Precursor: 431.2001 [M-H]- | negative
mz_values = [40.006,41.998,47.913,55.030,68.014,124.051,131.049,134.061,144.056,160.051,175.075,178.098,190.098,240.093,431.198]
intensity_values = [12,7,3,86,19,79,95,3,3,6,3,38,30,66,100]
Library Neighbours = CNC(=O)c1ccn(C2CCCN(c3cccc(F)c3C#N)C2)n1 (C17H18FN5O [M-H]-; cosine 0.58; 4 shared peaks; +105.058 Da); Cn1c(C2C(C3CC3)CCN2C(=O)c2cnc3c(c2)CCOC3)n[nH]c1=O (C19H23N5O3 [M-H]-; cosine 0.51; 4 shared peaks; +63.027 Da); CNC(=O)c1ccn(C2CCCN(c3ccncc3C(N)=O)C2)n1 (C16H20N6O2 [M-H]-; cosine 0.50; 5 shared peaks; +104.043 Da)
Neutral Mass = 432.2074
Formula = C24H25FN6O
Fragments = 240.093 C14H11FN3-; 190.098 C10H12N3O-; 178.098 C9H12N3O-; 124.051 C5H6N3O-; 41.998 CNO-
Diagnostic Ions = 41.998 = cyanate
Class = Organoheterocyclic compounds / Benzimidazoles
Name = Mizolastine
Smiles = CN(c1nccc(=O)[nH]1)C1CCN(c2nc3ccccc3n2Cc2ccc(F)cc2)CC1
Instrument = Orbitrap ID-X, MSn scans merged into one pseudo-MS2
Collision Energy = NCE 20/30/40/60 merged
